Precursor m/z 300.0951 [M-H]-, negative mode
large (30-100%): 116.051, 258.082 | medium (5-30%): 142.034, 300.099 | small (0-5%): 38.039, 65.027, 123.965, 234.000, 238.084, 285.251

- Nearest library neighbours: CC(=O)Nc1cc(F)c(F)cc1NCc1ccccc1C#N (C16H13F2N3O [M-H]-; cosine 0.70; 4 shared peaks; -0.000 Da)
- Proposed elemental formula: C16H13F2N3O
- What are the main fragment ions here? 142.034 C6H4F2N2-; 116.051 C8H6N-
- What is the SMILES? N(Cc1ccc(C#N)cc1)c1cc(F)c(F)cc1NC(C)=O
- MS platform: Bruker timsTOF Pro 2
- Collision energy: stepped 20/40/60 eV
- CCS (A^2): 178.6
